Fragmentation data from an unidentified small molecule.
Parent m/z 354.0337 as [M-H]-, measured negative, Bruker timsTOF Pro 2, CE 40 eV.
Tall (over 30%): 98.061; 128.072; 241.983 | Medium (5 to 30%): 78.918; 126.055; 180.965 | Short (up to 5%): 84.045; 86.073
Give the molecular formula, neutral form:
C15H18BrNO4
Functional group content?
carboxylic acid; amide; benzene ring; aryl bromide
Give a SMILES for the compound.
O=C(O)CC(NC(=O)CC1CCOC1)c1ccc(Br)cc1
